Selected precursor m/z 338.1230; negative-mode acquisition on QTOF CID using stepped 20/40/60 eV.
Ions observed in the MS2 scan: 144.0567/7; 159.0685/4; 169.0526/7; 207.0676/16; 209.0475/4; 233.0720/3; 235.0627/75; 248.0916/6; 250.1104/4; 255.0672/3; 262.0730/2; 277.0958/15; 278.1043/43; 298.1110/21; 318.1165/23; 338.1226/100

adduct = [M-H]-
neutral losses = FH (hydrogen fluoride) to 318.1165
formula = C15H16F3N5O
smiles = CN1CC(C(=O)Nc2c[nH]nc2-c2ccccn2)C(C(F)(F)F)C1
